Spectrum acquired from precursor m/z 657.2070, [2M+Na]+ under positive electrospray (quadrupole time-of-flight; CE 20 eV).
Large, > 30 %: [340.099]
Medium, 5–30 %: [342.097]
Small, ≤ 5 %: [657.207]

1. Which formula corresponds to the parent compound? C17H19NO3S
2. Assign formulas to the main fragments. 340.099 C17H19NNaO3S+
